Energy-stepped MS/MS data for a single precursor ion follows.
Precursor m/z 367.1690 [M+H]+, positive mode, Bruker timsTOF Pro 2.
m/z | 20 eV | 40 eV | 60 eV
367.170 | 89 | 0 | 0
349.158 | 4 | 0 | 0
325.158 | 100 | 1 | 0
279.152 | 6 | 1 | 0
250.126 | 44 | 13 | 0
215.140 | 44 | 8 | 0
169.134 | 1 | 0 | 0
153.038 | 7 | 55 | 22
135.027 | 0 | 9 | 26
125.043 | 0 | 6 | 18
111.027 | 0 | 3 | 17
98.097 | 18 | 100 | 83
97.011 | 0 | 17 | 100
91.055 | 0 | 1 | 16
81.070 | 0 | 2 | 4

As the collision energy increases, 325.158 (C16H25N2O3S+) gives way to 97.011 (C5H5S+) as the dominant ion.
Which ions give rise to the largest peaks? 325.158 C16H25N2O3S+; 250.126 C14H20NOS+; 215.140 C10H19N2O3+; 153.038 C8H9OS+; 135.027 C8H7S+; 125.043 C7H9S+; 111.027 C6H7S+; 98.097 C6H12N+. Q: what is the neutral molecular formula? C18H26N2O4S. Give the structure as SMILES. CC(=O)N(CC(=O)O)C1CCCN(C(=O)CCCc2cccs2)CC1.
